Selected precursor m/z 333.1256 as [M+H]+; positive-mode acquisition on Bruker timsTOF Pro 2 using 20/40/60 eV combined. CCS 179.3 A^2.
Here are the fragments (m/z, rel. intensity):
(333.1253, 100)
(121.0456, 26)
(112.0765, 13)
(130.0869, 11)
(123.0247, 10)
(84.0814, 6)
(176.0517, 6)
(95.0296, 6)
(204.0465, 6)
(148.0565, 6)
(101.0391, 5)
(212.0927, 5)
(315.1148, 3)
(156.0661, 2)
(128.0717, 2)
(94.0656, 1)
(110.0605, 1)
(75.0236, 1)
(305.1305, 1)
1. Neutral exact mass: 332.1172
2. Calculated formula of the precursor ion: C17H18FN2O4+
3. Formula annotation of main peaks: 130.0869 C6H12NO2+, 112.0765 C6H10NO+, 84.0814 C5H10N+
4. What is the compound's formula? C17H17FN2O4
5. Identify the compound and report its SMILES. c1cc(-c2nc(CC(=O)N3CCC(C(=O)O)CC3)co2)ccc1F
6. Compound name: 1-{2-[2-(4-fluorophenyl)-1,3-oxazol-4-yl]acetyl}piperidine-4-carboxylic acid
